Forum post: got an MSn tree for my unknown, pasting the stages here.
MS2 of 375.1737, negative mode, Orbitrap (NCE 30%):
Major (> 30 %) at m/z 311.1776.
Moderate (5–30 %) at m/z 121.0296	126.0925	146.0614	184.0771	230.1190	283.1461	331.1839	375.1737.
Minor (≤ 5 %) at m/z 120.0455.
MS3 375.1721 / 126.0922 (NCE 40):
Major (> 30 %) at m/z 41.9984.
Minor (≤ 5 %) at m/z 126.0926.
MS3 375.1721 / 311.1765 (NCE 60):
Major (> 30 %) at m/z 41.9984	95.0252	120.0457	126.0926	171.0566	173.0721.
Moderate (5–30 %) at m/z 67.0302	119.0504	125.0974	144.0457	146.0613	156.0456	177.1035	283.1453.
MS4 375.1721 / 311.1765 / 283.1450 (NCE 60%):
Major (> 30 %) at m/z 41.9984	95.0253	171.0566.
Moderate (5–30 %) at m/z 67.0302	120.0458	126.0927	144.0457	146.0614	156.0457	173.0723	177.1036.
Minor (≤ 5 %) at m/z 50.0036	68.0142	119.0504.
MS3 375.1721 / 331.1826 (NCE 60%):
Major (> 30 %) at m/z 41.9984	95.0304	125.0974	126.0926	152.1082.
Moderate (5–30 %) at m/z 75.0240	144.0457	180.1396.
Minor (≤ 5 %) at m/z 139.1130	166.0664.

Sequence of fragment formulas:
C20H24FN2O4-, minus C13H12FNO3 gives C7H12NO-
C20H24FN2O4-, minus CHFO2 gives C19H23N2O2-, minus C2H4 gives C17H19N2O2-
C20H24FN2O4-, minus CO2 gives C19H24FN2O2-
adduct: [M-H]-
formula: C20H25FN2O4
smiles: O=C(O)c1ccc(C(=O)N2CCC(NC(=O)C3CCCCC3)CC2)c(F)c1
